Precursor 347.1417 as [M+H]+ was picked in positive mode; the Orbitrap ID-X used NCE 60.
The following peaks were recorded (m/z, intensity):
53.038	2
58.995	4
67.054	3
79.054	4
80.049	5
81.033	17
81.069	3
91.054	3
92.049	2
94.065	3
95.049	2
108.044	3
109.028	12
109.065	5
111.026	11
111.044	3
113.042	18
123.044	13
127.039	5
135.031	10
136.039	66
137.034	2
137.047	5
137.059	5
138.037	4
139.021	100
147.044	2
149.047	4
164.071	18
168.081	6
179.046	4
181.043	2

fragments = 164.071 C9H10NO2+, 139.021 C7H7OS+, 113.042 C6H9S+
diagnostic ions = 91.054 = benzyl/tropylium
formula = C18H22N2O3S
groups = amide, benzene ring, thiophene
name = N'-(2,4-diethoxybenzylidene)-4,5-dimethyl-3-thiophenecarbohydrazide
smiles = CCOc1ccc(C=NNC(=O)c2csc(C)c2C)c(OCC)c1
